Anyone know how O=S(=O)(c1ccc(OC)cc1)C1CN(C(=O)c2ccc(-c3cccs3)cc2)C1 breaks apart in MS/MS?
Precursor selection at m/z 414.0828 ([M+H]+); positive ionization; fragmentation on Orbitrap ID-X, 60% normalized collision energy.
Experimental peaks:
187.021:100[C11H7OS+] 159.026:32[C10H7S+] 115.054:29 177.037:6 102.037:4 130.032:3
